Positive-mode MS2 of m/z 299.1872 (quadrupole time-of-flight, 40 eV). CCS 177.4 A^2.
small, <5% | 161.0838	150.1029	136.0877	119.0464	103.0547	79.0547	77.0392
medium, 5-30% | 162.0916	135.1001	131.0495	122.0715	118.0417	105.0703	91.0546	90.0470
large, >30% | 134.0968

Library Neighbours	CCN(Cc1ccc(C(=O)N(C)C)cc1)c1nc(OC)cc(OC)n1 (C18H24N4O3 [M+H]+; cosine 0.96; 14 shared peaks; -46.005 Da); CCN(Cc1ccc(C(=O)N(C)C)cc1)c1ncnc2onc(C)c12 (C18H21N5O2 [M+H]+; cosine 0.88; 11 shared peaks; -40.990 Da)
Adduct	[M+H]+
Neutral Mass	298.1794
Formula	C17H22N4O
Rdbe	9
Smiles	CCN(Cc1ccc(C(=O)N(C)C)cc1)c1nccc(C)n1
Name	4-{[ethyl(4-methylpyrimidin-2-yl)amino]methyl}-N,N-dimethylbenzamide
